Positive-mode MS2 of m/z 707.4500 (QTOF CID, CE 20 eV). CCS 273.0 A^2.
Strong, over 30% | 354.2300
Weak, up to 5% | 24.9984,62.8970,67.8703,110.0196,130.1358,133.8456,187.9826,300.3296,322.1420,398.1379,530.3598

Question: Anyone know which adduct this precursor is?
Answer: [2M+H]+
Question: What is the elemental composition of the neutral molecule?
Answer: C20H27N5O
Question: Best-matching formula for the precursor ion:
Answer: C40H55N10O2+
Question: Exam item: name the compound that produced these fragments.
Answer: {[(2S,3S)-4-ethyl-3-(1-methyl-1H-pyrazol-4-yl)morpholin-2-yl]methyl}[(1H-indol-4-yl)methyl]amine
Question: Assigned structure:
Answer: CCN1CCOC(CNCc2cccc3[nH]ccc23)C1c1cnn(C)c1
